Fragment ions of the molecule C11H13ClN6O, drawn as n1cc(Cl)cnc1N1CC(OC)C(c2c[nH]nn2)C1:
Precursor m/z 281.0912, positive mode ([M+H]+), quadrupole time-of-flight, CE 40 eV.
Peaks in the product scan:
M (5-30%): m/z 82.0657 [C5H8N+] / 142.0172 [C5H5ClN3+] / 153.0210 [C7H6ClN2+] / 158.0723 / 194.0479 [C9H9ClN3+] / 204.0322
S (>30%): m/z 80.0498 [C5H6N+] / 92.0499 / 112.9908 [C4H2ClN2+] / 117.0449 / 154.0169 [C6H5ClN3+] / 180.0327 [C8H7ClN3+] / 192.0326 [C9H7ClN3+]
CCS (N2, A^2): 161.4
